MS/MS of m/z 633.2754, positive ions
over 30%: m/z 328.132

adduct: [2M+Na]+
neutral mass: 305.1427
formula: C17H20FNO3
instrument: Bruker timsTOF Pro 2
collision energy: 20 eV
ccs: 288.6
